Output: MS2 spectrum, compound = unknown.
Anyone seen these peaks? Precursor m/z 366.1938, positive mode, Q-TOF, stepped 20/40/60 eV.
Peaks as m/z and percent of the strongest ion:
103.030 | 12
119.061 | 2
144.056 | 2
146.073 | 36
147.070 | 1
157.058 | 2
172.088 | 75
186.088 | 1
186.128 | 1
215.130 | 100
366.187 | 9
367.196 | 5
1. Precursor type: [M+H]+
2. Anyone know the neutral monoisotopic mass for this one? 365.1852
3. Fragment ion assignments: 215.130 C12H15N4+, 172.088 C10H10N3+, 146.073 C8H8N3+, 103.030 C6H3N2+
4. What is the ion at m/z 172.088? C10H10N3+
5. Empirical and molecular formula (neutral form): C20H23N5O2
6. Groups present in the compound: amide; methoxy; tertiary amine; aniline nitrogen; nitrile; benzene ring; pyridine
7. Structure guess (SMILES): n1ccc(C#N)cc1N1CCN(C(C)C(=O)Nc2ccccc2OC)CC1
8. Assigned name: 2-[4-(4-cyanopyridin-2-yl)piperazin-1-yl]-N-(2-methoxyphenyl)propanamide
